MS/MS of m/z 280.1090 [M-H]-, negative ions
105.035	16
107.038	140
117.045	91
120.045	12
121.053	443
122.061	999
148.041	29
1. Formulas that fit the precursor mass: C16H15N3O2 (-0.5 ppm), C10H21Cl2N5 (-4.0 ppm), C9H12FN9O (+5.0 ppm); 23 CHNOPSFCl formulas within 10 ppm
2. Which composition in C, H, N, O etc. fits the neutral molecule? C16H15N3O2
3. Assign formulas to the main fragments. 122.061 C7H8NO-; 121.053 C7H7NO-; 117.045 C7H5N2-; 107.038 C6H5NO-
4. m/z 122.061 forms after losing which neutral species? C9H6N2O
5. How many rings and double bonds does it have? 11
6. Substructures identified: amide; phenol; benzene ring; pyrazole
7. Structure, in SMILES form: Cc1cccc(NC(=O)Cn2ncc3ccccc32)c1O
8. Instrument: Bruker timsTOF Pro 2
9. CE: 60 eV
10. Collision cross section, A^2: 167.3
